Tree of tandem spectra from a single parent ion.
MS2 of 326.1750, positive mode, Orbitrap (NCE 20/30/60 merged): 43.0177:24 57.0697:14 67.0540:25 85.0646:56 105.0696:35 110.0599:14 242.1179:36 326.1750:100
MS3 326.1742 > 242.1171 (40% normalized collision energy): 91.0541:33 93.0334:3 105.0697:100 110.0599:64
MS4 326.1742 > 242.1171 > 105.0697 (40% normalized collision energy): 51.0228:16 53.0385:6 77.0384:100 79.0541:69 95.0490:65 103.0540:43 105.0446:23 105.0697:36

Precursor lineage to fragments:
C20H24NO3+ -(C5H8O)-> C15H16NO2+ -(C7H7NO2)-> C8H9+
Adduct: [M+H]+
Formula: C20H23NO3
Smiles: O=C(CCc1ccccc1)Nc1ccc(OCC2CCCO2)cc1
